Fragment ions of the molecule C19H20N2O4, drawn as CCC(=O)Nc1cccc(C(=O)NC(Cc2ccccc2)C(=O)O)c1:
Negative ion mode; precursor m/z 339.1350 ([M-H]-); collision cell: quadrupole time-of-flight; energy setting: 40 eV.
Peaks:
+, below 5%: 103.0561 [C8H7-],210.0937,222.0934 [C15H12NO-]. ++, 5-30%: 92.0513 [C6H6N-],201.0679 [C11H9N2O2-],91.0557 [C7H7-],295.1463 [C18H19N2O2-],191.0824 [C10H11N2O2-],266.1189 [C17H16NO2-],293.1301 [C18H17N2O2-],145.0406 [C8H5N2O-],117.0456 [C7H5N2-],120.0448 [C7H6NO-],173.0722 [C10H9N2O-]. +++, above 30% of base peak: 148.0773 [C9H10NO-],147.0567 [C8H7N2O-],203.0835 [C11H11N2O2-],239.1200 [C15H15N2O-],135.0565 [C7H7N2O-],176.0725 [C10H10NO2-].
Collision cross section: 187.9
